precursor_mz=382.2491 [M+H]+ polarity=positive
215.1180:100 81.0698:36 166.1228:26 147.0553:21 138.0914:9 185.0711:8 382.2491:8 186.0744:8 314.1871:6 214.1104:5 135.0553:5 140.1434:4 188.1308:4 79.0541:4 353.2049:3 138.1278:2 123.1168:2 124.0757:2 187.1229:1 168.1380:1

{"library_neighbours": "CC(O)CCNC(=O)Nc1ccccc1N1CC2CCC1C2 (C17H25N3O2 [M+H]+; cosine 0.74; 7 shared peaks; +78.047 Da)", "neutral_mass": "381.2416", "candidate_formulas": "C14H33FN7O2P (+0.2 ppm), C23H31N3O2 (+0.5 ppm), C18H31F4N3O (+3.9 ppm), C22H36ClNO2 (-4.3 ppm); 16 CHNOPSFCl formulas within 5 ppm", "formula": "C23H31N3O2", "fragments": "215.1180 C13H15N2O+, 166.1228 C10H16NO+, 81.0698 C6H9+", "groups": "amide, aniline nitrogen, benzene ring, piperidine, pyrrolidine", "smiles": "CC1(C2CC2)CCN(C(=O)C(=O)Nc2ccc(N3CC4CCC3C4)cc2)CC1", "instrument": "Orbitrap ID-X", "collision_energy": "NCE 45%"}
